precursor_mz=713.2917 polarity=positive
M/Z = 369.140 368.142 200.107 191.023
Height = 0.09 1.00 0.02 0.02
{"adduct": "[2M+Na]+", "formula": "C18H23N3O2S", "smiles": "Cc1nc(CNC(=O)N2Cc3ccccc3OC(C)(C)C2)sc1C", "name": "N-[(4,5-dimethyl-1,3-thiazol-2-yl)methyl]-2,2-dimethyl-2,3,4,5-tetrahydro-1,4-benzoxazepine-4-carboxamide", "instrument": "Bruker timsTOF Pro 2", "collision_energy": "60 eV", "ccs": "260.3"}
